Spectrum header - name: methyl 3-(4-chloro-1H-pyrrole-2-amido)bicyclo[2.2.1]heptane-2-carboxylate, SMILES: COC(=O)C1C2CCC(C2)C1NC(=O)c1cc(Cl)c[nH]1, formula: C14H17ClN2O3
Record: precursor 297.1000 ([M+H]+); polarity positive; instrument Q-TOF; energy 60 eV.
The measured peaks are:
65.038 14 = C5H5+, 67.055 18 = C5H7+, 72.044 73 = C3H6NO+, 72.984 9, 77.039 49 = C6H5+, 82.065 4, 87.044 38 = C4H7O2+, 91.055 56 = C7H7+
93.034 78 = C6H5O+, 93.070 60 = C7H9+, 94.066 22 = C6H8N+, 96.043 5 = C5H6NO+, 99.995 75 = C4H3ClN+, 110.060 24 = C6H8NO+, 110.096 25 = C7H12N+, 121.065 31 = C8H9O+
127.990 100 = C5H3ClNO+, 138.090 10 = C8H12NO+
